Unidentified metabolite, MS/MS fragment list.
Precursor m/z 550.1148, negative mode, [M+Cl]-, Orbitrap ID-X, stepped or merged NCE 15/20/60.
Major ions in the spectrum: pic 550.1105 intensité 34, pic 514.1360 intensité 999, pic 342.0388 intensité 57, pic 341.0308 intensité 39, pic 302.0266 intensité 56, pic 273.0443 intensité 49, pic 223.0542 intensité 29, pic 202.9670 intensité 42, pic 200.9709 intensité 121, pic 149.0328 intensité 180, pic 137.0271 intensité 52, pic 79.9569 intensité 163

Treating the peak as [M+Cl]- leaves a neutral of 550.1148 - 34.9694 = 515.1454 Da.
Mass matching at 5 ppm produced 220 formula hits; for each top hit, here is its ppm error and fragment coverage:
C17H30ClN5O9S +0.2 ppm, 91%
C22H28F2N3O5PS -0.3 ppm, 98%
C16H30N5O10PS +0.6 ppm, 97%
C24H26N3O8P -0.7 ppm, 91%
C21H24F3N5O5S +0.7 ppm, 100%
Rather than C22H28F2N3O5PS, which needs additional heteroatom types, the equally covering C21H24F3N5O5S is selected (+0.7 ppm, RDBE 11).
Major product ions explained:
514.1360 C21H23F3N5O5S-, loss of hydrogen chloride (ClH)
149.0328 C5H4F3N2-, loss of C16H20ClN3O5S
79.9569 O3S-, loss of C21H24ClF3N5O2
Substructures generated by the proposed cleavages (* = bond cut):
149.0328 *c1c(C(F)(F)F)n[nH]c1C
With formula C21H24F3N5O5S, the structure that explains the spectrum is O=c1c2c(C(=O)N3CC(C)(O)CO3)c(Cc3c(C(F)(F)F)n[nH]c3C)sc2n(C(C)C)c(=O)n1C.
